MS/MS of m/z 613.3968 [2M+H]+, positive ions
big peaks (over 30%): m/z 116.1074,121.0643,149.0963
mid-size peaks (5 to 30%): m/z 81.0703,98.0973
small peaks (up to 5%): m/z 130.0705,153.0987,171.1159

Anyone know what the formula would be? C17H26N2O3. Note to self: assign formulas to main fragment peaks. 149.0963 C10H13O+, 121.0643 C8H9O+, 116.1074 C6H14NO+. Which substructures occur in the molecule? alcohol, urea, benzene ring. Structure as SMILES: CCOc1ccc(CNC(=O)NCC2CCCC2O)cc1C. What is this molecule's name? 1-[(4-ethoxy-3-methylphenyl)methyl]-3-[(2-hydroxycyclopentyl)methyl]urea. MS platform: Bruker timsTOF Pro 2. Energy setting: 60 eV. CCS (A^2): 257.6.
